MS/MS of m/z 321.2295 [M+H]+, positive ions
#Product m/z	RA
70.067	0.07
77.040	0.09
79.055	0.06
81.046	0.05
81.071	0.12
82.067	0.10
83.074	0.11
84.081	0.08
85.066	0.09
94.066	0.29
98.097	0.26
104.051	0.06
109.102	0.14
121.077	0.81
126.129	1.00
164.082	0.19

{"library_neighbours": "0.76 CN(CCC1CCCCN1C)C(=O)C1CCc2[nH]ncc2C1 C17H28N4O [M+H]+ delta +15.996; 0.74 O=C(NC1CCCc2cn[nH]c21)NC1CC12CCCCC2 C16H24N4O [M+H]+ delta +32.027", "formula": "C17H28N4O2", "diagnostic_ions": "70.067 = pyrrolinium (proline/pyrrolidine immonium)", "smiles": "CCCC1(COC)CCCN1C(=O)NC1CCc2[nH]ncc2C1", "instrument": "Bruker timsTOF Pro 2", "collision_energy": "60 eV"}
